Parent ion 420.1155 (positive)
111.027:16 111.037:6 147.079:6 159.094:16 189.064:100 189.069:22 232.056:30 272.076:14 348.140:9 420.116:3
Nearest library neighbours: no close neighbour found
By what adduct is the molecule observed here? [M+Na]+
Determine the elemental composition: C21H20FN3O2S
What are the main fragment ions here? 189.064 C8H10N2NaO2+
Any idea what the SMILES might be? Cc1ccn(CC(=O)NC2CCCc3nc(-c4ccc(F)cc4)sc32)c(=O)c1
Instrument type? Bruker timsTOF Pro 2
Which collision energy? 40 eV
CCS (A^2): 200.5
